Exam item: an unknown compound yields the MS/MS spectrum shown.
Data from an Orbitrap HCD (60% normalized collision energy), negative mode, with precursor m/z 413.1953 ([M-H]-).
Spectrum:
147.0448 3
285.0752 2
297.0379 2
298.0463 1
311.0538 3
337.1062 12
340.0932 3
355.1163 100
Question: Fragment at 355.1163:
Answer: C20H19O6-
Question: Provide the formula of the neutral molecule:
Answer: C24H30O6
Question: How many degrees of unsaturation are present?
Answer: 10
Question: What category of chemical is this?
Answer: Organoheterocyclic compounds > Benzopyrans > 1-benzopyrans
Question: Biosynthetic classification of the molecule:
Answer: Polyketides / Phloroglucinols
Question: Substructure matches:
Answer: ketone, phenol, benzene ring
Question: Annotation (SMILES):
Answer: CC(C)C(=O)c1c(O)cc(O)c2c1OC1=C(C(=O)C(C)(C)C(=O)C1(C)C)C2C(C)C
Question: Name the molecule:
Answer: Myrtucommulone B
Question: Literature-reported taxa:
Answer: Myrtus communis
